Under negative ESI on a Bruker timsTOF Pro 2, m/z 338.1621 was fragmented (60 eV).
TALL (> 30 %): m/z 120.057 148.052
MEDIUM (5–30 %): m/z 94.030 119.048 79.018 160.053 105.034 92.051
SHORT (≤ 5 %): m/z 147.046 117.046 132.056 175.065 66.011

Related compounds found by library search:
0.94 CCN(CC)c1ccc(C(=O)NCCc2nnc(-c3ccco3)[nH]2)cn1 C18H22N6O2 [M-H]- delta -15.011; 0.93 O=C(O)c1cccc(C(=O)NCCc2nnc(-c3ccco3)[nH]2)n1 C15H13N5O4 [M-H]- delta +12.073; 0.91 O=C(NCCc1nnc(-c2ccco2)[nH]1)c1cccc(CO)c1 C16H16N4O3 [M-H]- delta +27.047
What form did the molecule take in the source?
[M-H]-
Which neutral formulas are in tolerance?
C10H22F5N5O2 (0.0 ppm), C14H26FNO7 (+0.1 ppm), C18H21N5O2 (-0.4 ppm), C15H25ClF3N3 (+1.4 ppm), C13H21F4N5O (+3.4 ppm); 29 CHNOPSFCl formulas within 10 ppm
Molecular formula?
C18H21N5O2
Precursor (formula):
C18H20N5O2-
functional_groups:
amide, aniline nitrogen, benzene ring, furan
Predicted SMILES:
CC(C)Nc1cccc(C(=O)NCCc2nnc(-c3ccco3)[nH]2)c1
